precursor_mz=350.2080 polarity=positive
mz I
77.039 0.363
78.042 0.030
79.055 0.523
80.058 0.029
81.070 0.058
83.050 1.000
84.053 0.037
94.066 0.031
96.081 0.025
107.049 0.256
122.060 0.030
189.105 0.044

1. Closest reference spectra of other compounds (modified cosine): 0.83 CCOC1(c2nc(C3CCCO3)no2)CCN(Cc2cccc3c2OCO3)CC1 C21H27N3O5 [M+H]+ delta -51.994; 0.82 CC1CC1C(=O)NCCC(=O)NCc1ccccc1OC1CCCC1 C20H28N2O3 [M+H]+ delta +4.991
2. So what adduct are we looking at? [M+H]+
3. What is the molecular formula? C18H27N3O4
4. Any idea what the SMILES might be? O=C(CC1CCOCC1)NCC1CC(c2nc(C3CC3)no2)CC1O
5. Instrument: Bruker timsTOF Pro 2
6. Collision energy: 60 eV
7. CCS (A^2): 183.9
